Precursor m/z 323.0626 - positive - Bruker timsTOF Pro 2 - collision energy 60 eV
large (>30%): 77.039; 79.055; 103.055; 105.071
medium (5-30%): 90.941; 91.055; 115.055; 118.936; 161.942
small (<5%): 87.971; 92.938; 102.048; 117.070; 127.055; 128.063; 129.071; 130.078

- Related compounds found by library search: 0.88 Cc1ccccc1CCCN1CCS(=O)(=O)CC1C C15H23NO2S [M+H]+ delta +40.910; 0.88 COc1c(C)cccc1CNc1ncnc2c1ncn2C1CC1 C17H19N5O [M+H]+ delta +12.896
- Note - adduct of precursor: [M+H]+
- Assigned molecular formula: C15H15ClN2O2S
- Best-matching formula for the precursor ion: C15H16ClN2O2S+
- List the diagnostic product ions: 91.055 = benzyl/tropylium; 77.039 = phenyl
- Moieties: amide, benzene ring, aryl chloride
- Putative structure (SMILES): c1cccc(CCN(CC=C)C(=O)c2snc(O)c2Cl)c1
